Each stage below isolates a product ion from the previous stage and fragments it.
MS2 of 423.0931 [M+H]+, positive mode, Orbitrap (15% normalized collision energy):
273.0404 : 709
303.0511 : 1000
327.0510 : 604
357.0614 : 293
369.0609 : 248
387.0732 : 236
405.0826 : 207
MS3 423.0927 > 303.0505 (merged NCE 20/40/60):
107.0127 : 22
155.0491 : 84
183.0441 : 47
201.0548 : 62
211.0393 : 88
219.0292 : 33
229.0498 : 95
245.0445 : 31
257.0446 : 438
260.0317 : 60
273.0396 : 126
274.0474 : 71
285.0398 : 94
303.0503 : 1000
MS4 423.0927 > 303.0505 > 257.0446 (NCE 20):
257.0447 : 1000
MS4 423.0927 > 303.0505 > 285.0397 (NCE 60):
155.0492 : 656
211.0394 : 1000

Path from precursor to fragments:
C19H19O11+ -(C4H8O4)-> C15H11O7+ -(CH2O2)-> C14H9O5+
C19H19O11+ -(C4H8O4)-> C15H11O7+ -(H2O)-> C15H9O6+
Formula	C19H18O11
Np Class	Shikimates and Phenylpropanoids / Xanthones
Smiles	O=c1c2cc(O)c(O)cc2oc2cc(O)c(C3OC(CO)C(O)C(O)C3O)c(O)c12
Name	Mangiferin
Reported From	Mangifera indica, Salacia reticulata, Hypericum sampsonii and 95 more
